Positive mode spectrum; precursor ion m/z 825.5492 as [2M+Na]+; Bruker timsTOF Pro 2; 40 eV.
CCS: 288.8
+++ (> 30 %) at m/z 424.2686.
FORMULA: C22H35N5O2
